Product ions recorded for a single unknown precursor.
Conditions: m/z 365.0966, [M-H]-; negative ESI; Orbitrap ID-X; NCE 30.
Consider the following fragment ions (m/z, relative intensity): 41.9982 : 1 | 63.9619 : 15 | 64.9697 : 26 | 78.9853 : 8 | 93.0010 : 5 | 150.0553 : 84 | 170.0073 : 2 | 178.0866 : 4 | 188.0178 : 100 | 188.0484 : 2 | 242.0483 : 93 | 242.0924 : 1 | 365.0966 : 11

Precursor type [M-H]-; M(neutral) = 365.0966 + 1.0073 = 366.1039 Da.
67 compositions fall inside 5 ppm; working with C17H19FN2O4S (-2.9 ppm; RDBE 9).
Reading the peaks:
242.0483 C10H12NO4S-, loss of C7H6FN
178.0866 C10H12NO2-, loss of C7H6FNO2S
150.0553 C8H8NO2-, loss of C9H10FNO2S
93.0010 C2H5O2S-, loss of C15H13FN2O2
78.9853 CH3O2S-, loss of C16H15FN2O2
64.9697 HO2S-, loss of C17H17FN2O2
63.9619 O2S-, loss of C17H18FN2O2
Product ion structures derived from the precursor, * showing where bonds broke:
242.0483 *S(=O)(=O)CCNC(=O)c1cccc(OC)c1
178.0866 *CCNC(=O)c1cccc(OC)c1
150.0553 *NC(=O)c1cccc(OC)c1
93.0010 *CCS(*)(=O)=O
Spectrum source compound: COc1cccc(C(=O)NCCS(=O)(=O)NCc2ccc(F)cc2)c1, C17H19FN2O4S.
